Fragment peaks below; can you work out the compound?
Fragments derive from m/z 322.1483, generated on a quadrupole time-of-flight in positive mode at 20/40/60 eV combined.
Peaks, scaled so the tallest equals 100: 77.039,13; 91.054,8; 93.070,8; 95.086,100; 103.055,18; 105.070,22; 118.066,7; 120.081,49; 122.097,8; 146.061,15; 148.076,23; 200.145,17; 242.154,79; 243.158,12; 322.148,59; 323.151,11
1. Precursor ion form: [M+H]+
2. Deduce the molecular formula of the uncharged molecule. C17H23NO3S
3. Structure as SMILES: Cc1c(CS(C)(=O)=O)cccc1NC(=O)CC1=CCCCC1
